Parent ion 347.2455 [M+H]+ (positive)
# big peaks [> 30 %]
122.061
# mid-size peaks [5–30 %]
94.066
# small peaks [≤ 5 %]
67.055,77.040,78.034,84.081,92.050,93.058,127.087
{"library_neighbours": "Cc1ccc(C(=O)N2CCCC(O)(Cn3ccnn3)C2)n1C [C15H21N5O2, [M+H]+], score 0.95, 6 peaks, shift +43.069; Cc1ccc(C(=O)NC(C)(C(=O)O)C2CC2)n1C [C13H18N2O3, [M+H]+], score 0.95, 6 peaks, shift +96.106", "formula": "C19H30N4O2", "groups": "amide; urea; piperidine", "smiles": "Cc1ccc(C(=O)N2CCC(NC(=O)NC3CCCCC3)CC2)n1C", "instrument": "Bruker timsTOF Pro 2", "collision_energy": "60 eV", "ccs": "277.4"}
